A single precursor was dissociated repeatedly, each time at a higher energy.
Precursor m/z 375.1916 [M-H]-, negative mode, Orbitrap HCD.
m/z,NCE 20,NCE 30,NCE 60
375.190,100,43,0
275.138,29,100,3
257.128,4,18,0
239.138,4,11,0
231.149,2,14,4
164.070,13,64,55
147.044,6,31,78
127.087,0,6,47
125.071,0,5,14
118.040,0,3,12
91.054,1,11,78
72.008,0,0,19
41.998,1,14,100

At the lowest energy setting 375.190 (C20H27N2O5-) is the base peak; at the highest, 41.998 (CNO-) is.
Q: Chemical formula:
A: C20H28N2O5
Q: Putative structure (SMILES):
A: CC(C)(C)OC(=O)N1CCC(C(=O)NC(Cc2ccccc2)C(=O)O)CC1
